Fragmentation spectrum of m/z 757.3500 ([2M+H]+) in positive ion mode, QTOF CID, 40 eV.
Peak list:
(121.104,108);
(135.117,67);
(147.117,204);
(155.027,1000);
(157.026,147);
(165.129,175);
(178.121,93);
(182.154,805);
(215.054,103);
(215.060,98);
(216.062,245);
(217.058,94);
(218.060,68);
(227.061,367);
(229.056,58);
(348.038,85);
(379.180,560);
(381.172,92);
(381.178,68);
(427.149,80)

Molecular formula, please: C20H27ClN2O3
Product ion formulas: 182.154 C11H20NO+; 178.121 C11H16NO+; 165.129 C11H17O+; 155.027 C8H8ClO+; 147.117 C11H15+; 135.117 C10H15+
Which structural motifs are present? methoxy, urea, benzene ring, aryl chloride
SMILES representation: COc1cc(CNC(=O)N2CC3(CCC3)C2C2CCOCC2)ccc1Cl
